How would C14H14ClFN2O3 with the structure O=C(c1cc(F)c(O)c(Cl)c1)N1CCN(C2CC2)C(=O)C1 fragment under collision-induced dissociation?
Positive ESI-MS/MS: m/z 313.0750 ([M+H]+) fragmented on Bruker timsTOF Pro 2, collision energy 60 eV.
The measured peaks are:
high, >30%: 116.990 [C5H3ClF+] / 172.982 [C7H3ClFO2+] | mid, 5-30%: 81.014 [C5H2F+] / 90.975 / 109.009 [C6H2FO+] / 144.985 [C6H3ClFO+] | low, <5%: 84.081 [C5H10N+] / 97.076 [C5H9N2+]
CCS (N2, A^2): 172.8
